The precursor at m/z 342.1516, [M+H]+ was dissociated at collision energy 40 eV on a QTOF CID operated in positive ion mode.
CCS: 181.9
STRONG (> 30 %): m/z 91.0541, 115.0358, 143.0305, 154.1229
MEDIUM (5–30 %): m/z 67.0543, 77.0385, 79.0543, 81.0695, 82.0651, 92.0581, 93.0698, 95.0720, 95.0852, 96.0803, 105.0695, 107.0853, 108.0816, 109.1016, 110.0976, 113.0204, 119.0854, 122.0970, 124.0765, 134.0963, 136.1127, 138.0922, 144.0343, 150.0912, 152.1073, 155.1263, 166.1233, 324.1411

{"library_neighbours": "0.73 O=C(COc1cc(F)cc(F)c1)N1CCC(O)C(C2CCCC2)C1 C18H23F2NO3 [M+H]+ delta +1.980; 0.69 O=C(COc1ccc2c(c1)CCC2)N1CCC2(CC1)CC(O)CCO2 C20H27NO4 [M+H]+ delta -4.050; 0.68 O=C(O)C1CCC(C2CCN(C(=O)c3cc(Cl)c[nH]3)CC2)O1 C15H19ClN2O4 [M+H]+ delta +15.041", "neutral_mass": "341.1439", "candidate_formulas": "C12H19N7O5 (-1.3 ppm), C17H21F2NO4 (+1.3 ppm), C13H20FN7OS (+2.7 ppm), C17H25Cl2N3 (+5.2 ppm), C10H24N5O6P (-6.1 ppm); 48 CHNOPSFCl formulas within 10 ppm", "formula": "C17H21F2NO4", "smiles": "O=C(COc1cc(F)cc(F)c1)N1CCC(O)(C2CCOC2)CC1"}
